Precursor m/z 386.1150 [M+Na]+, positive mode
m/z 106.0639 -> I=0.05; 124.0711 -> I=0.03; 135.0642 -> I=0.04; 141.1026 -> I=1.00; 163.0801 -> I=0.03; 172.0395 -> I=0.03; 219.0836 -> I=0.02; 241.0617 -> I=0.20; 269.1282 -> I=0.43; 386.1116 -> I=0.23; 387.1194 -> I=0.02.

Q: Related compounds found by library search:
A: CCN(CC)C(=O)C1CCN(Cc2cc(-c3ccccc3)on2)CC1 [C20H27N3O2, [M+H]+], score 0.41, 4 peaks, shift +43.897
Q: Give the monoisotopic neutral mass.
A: 363.1253
Q: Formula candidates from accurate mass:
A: C10H21N9O2S2 (-0.5 ppm), C17H21N3O4S (+1.4 ppm), C12H16F3N7O3 (-2.5 ppm), C11H23F2N3O6S (-4.9 ppm), C15H24ClFN3O2P (-5.8 ppm); 92 CHNOPSFCl formulas within 10 ppm
Q: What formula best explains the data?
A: C17H21N3O4S
Q: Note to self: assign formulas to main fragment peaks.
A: 269.1282 C16H17N2O2+; 241.0617 C8H14N2NaO3S+; 172.0395 C10H6NO2+; 141.1026 C7H13N2O+; 106.0639 C5H9NNa+
Q: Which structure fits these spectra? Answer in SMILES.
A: CS(=O)(=O)NCC1CCCCN1C(=O)c1cc(-c2ccccc2)on1
Q: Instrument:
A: Bruker timsTOF Pro 2
Q: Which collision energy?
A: 40 eV
Q: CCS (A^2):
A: 189.4
